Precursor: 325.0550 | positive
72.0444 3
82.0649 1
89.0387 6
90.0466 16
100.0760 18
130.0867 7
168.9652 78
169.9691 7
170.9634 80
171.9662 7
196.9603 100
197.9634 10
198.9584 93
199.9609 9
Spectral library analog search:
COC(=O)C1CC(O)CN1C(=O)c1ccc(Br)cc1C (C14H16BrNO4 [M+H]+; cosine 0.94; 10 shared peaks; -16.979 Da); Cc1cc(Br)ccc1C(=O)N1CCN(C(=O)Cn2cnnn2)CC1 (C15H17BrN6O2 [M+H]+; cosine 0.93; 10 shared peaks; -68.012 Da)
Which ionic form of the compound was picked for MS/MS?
[M+H]+
Give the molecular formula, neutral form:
C14H17BrN2O2
Major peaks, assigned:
196.9603 C8H6BrO+, 168.9652 C7H6Br+, 100.0760 C5H10NO+
Tentative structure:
CCNC(=O)C1CN(C(=O)c2cc(C)cc(Br)c2)C1
Which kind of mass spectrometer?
Bruker timsTOF Pro 2
Collision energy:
40 eV
CCS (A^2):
172.0
